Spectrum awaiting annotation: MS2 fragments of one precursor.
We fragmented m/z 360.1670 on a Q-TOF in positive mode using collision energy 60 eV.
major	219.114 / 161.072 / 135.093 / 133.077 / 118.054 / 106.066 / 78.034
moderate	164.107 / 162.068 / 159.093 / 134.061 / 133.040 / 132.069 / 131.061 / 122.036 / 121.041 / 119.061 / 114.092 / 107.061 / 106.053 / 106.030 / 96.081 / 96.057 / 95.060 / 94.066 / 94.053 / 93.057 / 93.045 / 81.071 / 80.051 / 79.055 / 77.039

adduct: [M+H]+
neutral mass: 359.1594
precursor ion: C17H22N5O4+
fragments: 219.114 C12H15N2O2+; 161.072 C9H9N2O+; 135.093 C8H11N2+; 133.077 C8H9N2+; 121.041 C6H5N2O+; 119.061 C7H7N2+; 118.054 C7H6N2+; 78.034 C5H4N+
formula: C17H21N5O4
rdbe: 10
groups: carboxylic acid, amide, aniline nitrogen, pyridine, morpholine, pyrazole
smiles: CC1CN(c2ccc(C(=O)Nc3ccn(CC(=O)O)n3)cn2)CC(C)O1
